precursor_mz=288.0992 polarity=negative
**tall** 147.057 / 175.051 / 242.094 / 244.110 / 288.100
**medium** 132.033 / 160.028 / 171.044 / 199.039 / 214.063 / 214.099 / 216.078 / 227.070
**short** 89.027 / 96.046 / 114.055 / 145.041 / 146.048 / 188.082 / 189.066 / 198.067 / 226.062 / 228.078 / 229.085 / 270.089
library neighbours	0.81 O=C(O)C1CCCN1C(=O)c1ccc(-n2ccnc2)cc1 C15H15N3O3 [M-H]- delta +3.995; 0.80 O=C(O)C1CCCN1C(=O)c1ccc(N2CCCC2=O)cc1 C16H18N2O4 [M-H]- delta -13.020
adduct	[M-H]-
formula	C14H15N3O4
precursor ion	C14H14N3O4-
neutral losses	CH2O2 (formic acid (or H2O + CO)) to 242.094
smiles	Cn1c(=O)[nH]c2ccc(C(=O)N3CCCC3C(=O)O)cc21
instrument	Bruker timsTOF Pro 2
collision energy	stepped 20/40/60 eV
ccs	167.7
